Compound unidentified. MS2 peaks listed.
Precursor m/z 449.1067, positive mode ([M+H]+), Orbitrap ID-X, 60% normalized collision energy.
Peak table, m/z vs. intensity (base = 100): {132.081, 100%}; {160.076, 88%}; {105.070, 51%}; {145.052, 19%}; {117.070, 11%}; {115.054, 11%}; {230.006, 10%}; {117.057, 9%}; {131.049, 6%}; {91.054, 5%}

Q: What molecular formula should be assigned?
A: C20H15F3N4O5
Q: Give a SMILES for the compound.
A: c1cc(CNC(=O)c2cc3c(C(F)(F)F)cc(=O)[nH]c3o2)ccc1C1(C)NC(=O)NC1=O
